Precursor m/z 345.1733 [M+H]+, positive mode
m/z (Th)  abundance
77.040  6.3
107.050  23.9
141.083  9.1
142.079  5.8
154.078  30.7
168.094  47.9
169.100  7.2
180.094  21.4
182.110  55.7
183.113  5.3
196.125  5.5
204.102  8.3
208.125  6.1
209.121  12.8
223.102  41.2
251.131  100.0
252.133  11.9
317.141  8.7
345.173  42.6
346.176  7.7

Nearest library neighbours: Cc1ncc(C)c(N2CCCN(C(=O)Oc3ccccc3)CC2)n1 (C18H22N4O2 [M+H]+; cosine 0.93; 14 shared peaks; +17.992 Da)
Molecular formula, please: C18H21FN4O2
Which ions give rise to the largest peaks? 317.141 C16H18FN4O2+; 251.131 C12H16FN4O+; 209.121 C10H14FN4+; 204.102 C12H14NO2+; 182.110 C9H13FN3+; 180.094 C9H11FN3+; 168.094 C8H11FN3+; 154.078 C7H9FN3+
Which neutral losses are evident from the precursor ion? C2H4 (ethylene) to 317.141
Putative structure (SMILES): Cc1nc(C)c(F)c(N2CCCN(C(=O)Oc3ccccc3)CC2)n1
Any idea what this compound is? phenyl 4-(5-fluoro-2,6-dimethylpyrimidin-4-yl)-1,4-diazepane-1-carboxylate
Which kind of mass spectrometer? Bruker timsTOF Pro 2
Collision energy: 40 eV
CCS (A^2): 170.0
